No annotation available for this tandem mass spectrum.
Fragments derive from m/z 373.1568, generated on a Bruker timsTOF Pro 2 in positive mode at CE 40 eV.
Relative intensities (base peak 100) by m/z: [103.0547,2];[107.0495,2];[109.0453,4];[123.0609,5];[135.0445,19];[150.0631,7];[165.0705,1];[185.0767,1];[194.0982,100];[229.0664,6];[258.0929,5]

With [M+H]+ as the ion type, we get M = 373.1568 - 1.0073 = 372.1495.
Of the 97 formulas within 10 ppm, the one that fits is C20H21FN2O4 (+2.7 ppm, RDBE 11).
Fragment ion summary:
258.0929 C15H13FNO2+, loss of C5H9NO2
194.0982 C11H13FNO+, loss of C9H9NO3
135.0445 C8H7O2+, loss of C12H15FN2O2
109.0453 C7H6F+, loss of C13H16N2O4; fluorobenzyl
It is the C20H21FN2O4 compound drawn as c1(C(=O)O)ccc(CNC(=O)C(c2ccccc2F)N2CCOCC2)cc1.
